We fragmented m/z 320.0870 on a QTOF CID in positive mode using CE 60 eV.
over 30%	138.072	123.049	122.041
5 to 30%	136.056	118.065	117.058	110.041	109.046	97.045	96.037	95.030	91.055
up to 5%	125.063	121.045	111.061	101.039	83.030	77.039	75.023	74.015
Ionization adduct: [M+H]+. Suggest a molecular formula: C15H14FN3O2S. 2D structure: CN(CC1=Nc2ccccc2S(=O)(=O)N1)c1ccc(F)cc1. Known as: 3-{[(4-fluorophenyl)(methyl)amino]methyl}-2H-1lambda6,2,4-benzothiadiazine-1,1-dione.
